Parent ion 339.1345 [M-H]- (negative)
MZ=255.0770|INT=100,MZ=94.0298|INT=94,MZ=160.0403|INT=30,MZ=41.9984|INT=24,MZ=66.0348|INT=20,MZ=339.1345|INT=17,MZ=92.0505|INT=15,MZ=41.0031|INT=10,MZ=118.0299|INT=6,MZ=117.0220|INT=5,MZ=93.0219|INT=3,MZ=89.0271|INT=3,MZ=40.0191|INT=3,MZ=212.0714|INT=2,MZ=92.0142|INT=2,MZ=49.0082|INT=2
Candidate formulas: C19H20N2O4 (-1.6 ppm), C12H20N8O2S (-3.6 ppm), C12H25FN4O2S2 (+4.4 ppm), C16H21FN2O5 (-4.9 ppm); 31 CHNOPSFCl formulas within 5 ppm. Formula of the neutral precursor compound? C19H20N2O4. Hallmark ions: 41.9984 = cyanate. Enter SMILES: CC(=O)c1ccc(NC(=O)c2ccnc(OC3CCOCC3)c2)cc1. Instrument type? Orbitrap ID-X, MSn scans merged into one pseudo-MS2. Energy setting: NCE 20/40/45/60 merged.
